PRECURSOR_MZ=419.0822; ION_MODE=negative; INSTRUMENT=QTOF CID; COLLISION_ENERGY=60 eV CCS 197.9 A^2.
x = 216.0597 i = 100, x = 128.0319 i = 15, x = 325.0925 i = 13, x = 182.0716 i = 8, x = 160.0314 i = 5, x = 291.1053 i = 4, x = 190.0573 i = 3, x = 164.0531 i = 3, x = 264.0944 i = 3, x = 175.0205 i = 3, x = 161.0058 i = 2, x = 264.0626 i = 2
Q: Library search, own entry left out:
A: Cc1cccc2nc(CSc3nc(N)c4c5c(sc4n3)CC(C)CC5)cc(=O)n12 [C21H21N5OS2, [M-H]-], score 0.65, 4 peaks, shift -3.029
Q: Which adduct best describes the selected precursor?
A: [M-H]-
Q: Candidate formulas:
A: C19H18F2N4OS2 (+1.1 ppm), C22H9FN8O (+2.7 ppm), C12H23Cl2FN6O3S (-4.4 ppm), C16H14F2N8O2S (-8.0 ppm); 268 CHNOPSFCl formulas within 10 ppm
Q: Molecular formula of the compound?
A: C19H18F2N4OS2
Q: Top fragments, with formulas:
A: 216.0597 C11H10N3S-; 190.0573 C10H10N2S-; 128.0319 C6H4F2N-
Q: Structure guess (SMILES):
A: Nc1nc(SCC(=O)Nc2c(F)cccc2F)nc2sc3c(c12)CCCCC3
